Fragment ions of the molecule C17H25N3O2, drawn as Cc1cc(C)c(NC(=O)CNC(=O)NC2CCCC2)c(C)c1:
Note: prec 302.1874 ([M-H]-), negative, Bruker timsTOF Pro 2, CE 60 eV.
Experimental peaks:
30-100%: 157.088 [C11H11N-]; 144.082 [C10H10N-]; 134.098 [C9H12N-]
5-30%: 173.120; 173.106
0-5%: 158.083 [C10H10N2-]
Ion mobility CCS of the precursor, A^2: 179.1
